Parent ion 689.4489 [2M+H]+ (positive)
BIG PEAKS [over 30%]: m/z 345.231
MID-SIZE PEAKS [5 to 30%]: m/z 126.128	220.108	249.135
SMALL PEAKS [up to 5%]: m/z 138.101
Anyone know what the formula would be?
C19H28N4O2
Composition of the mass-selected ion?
C38H57N8O4+
Note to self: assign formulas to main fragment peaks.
249.135 C12H17N4O2+; 220.108 C11H14N3O2+; 126.128 C8H16N+
Substructures:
amide, lactam, pyrazole
Suggested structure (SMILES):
Cc1c(C2CC2)n[nH]c1NC(=O)C1CC(=O)N(C2CCCCCC2)C1
What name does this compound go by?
1-cycloheptyl-N-(3-cyclopropyl-4-methyl-1H-pyrazol-5-yl)-5-oxopyrrolidine-3-carboxamide
Instrument:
Bruker timsTOF Pro 2
Collision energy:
40 eV
CCS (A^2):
265.5
